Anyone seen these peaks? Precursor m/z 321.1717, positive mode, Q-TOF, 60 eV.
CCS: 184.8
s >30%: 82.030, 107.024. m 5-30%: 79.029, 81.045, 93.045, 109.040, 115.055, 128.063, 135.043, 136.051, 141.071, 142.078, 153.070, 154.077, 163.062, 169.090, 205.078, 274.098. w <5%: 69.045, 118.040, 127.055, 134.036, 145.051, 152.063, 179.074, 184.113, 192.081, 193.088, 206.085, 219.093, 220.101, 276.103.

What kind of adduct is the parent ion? [M+H]+. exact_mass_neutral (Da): 320.1637. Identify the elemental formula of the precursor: C19H21N4O+. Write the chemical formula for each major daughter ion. 154.077 C12H10+; 141.071 C11H9+; 128.063 C10H8+. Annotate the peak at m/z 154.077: C12H10+. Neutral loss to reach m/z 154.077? C7H11N4O. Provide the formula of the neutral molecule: C19H20N4O. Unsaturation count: 12. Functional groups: aniline nitrogen; benzene ring; pyrimidine. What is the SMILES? CCc1ccc(C2=CCN(c3ncnc4onc(C)c34)CC2)cc1.
